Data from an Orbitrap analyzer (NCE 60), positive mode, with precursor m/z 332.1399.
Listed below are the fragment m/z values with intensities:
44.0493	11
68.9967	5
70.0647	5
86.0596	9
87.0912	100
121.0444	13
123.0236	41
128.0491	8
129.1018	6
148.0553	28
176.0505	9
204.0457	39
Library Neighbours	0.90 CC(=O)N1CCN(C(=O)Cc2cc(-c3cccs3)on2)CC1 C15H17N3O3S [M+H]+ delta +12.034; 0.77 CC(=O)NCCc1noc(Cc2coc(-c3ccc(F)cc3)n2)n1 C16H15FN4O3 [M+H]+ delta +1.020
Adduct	[M+H]+
Neutral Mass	331.1332
Candidate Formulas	C14H23Cl2N5 (-1.3 ppm), C11H19FN7O2P (+1.3 ppm), C17H18FN3O3 (-1.8 ppm), C19H22ClNO2 (-3.9 ppm); 30 CHNOPSFCl formulas within 5 ppm
Formula	C17H18FN3O3
Smiles	Fc1ccc(-c2cc(CC(=O)N3CCN(C(C)=O)CC3)no2)cc1
